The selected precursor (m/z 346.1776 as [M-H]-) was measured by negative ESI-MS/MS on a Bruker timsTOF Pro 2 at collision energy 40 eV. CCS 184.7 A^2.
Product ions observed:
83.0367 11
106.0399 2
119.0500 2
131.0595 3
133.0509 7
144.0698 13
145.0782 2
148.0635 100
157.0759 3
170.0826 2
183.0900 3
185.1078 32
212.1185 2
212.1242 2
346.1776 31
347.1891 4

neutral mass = 347.1858
fragments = 185.1078 C12H13N2-; 148.0635 C6H6N5-; 144.0698 C9H8N2-
formula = C19H21N7
rdbe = 13
smiles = Cc1ccc2[nH]c(C3CCCN(c4cc(C)nc5ncnn45)C3)nc2c1
